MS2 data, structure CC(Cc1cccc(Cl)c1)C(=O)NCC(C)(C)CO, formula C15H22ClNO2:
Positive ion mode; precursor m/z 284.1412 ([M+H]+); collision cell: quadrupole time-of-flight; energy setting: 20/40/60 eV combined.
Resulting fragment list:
86.097 15
89.039 7
104.107 25
125.016 100
153.047 18
266.131 11
284.142 14
Collision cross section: 162.8
